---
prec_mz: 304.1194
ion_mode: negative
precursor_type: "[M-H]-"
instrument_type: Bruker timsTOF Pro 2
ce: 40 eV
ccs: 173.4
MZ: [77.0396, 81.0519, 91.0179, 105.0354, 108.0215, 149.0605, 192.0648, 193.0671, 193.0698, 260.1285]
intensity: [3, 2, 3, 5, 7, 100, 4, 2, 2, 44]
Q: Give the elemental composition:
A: C16H19NO5
Q: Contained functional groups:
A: carboxylic acid; amide; benzene ring; piperidine
Q: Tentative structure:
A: O=C(O)C1CCCN(C(=O)c2ccc3c(c2)OCCCO3)C1
